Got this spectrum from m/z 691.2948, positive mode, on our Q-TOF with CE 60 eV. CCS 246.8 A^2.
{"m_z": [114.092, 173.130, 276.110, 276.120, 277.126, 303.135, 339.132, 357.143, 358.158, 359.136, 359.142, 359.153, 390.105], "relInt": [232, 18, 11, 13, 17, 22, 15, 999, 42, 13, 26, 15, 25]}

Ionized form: [2M+Na]+
Neutral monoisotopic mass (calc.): 334.1529
What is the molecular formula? C17H22N2O5
The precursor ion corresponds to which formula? C34H44N4NaO10+
Compound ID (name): 1-[2-(1,3-dioxaindan-5-yl)acetyl]-2-(methoxymethyl)-N-methylpyrrolidine-2-carboxamide
Canonical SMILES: CNC(=O)C1(COC)CCCN1C(=O)Cc1ccc2c(c1)OCO2
